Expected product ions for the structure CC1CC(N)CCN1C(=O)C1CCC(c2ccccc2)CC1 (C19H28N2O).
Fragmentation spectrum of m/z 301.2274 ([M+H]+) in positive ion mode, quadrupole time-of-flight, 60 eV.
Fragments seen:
above 30% of base peak: 91.0546 [C7H7+]. 5-30%: 98.0968 [C6H12N+] 117.0704 [C9H9+]. below 5%: 65.0388 [C5H5+] 79.0545 [C6H7+] 81.0699 [C6H9+] 115.0548 [C9H7+].
CCS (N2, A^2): 180.8
